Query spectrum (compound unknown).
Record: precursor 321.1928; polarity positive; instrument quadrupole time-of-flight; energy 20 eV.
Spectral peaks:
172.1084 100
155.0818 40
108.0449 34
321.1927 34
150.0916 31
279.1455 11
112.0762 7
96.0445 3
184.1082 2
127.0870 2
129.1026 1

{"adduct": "[M+H]+", "neutral_mass": "320.1848", "precursor_ion": "C16H25N4O3+", "fragments": "279.1455 C13H19N4O3+; 172.1084 C7H14N3O2+; 155.0818 C7H11N2O2+; 150.0916 C9H12NO+; 108.0449 C6H6NO+", "neutral_losses": "C3H6 (propene) to 279.1455", "formula": "C16H24N4O3", "rdbe": "7", "groups": "amide, urea, pyridine, piperidine", "name": "N1-{[6-(propan-2-yloxy)pyridin-3-yl]methyl}piperidine-1,4-dicarboxamide", "smiles": "c1(OC(C)C)ccc(CNC(=O)N2CCC(C(N)=O)CC2)cn1"}
